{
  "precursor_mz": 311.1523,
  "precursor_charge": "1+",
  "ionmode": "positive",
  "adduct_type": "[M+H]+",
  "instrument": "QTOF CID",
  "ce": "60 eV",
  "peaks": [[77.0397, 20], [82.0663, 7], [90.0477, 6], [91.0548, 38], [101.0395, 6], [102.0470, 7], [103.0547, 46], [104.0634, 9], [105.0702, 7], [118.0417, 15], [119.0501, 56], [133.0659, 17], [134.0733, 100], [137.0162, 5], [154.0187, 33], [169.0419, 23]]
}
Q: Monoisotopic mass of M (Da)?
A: 310.1448
Q: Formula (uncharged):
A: C16H23ClN2O2
Q: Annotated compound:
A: 2-{1-[1-(3-chloro-4-methoxyphenyl)ethyl]piperidin-4-yl}acetamide
Q: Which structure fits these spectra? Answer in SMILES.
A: COc1ccc(C(C)N2CCC(CC(N)=O)CC2)cc1Cl
